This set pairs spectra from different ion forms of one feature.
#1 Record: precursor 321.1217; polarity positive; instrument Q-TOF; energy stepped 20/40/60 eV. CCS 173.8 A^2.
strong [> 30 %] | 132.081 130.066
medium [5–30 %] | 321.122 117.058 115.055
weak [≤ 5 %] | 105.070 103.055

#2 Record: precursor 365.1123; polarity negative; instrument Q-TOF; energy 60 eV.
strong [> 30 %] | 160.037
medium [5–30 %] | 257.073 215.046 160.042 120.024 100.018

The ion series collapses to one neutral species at 320.1144 from 321.1217 as [M+H]+; 320.1141 from 365.1123 as [M+HCOO]-.
Question: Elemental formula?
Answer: C17H15F3N2O
Question: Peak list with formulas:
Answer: from the [M+HCOO]- precursor, 160.037 C7H5F3N-; 120.024 C7H3FN-; 100.018 C7H2N-
Question: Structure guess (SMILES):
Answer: O=C(Nc1cccc(C(F)(F)F)c1)C1Cc2ccccc2CN1
